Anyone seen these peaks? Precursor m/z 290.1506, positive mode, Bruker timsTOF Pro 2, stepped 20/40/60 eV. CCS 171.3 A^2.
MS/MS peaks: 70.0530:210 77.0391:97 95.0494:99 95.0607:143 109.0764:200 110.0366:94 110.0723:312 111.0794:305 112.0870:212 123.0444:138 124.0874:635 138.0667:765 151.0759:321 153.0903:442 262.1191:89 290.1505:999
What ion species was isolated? [M+H]+. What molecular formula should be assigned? C15H19N3O3. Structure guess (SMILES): CCOc1ccccc1OCC(=O)Nc1c(C)n[nH]c1C.
